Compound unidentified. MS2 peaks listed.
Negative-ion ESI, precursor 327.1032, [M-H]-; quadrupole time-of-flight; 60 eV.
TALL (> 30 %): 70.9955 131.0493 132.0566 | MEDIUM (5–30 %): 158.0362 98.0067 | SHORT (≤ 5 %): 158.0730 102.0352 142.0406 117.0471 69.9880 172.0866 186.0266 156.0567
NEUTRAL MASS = 328.1106
FORMULA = C15H16N6OS
RDBE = 11
GROUPS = amide; benzene ring; thiazole
SMILES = Cc1ncsc1C(=O)Nc1ccccc1-c1nnnn1C(C)C
